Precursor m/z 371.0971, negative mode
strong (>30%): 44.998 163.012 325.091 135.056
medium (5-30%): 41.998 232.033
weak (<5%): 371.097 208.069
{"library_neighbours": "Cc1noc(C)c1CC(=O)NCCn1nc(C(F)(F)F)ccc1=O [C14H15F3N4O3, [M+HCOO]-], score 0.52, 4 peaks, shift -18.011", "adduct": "[M+HCOO]-", "formula": "C14H13F3N4O2", "neutral_losses": "CH2O2 (formic acid from the adduct) to 325.091", "diagnostic_ions": "41.998 = cyanate", "smiles": "O=C(NCCn1nc(C(F)(F)F)ccc1=O)Nc1ccccc1", "instrument": "Orbitrap ID-X", "collision_energy": "NCE 15"}
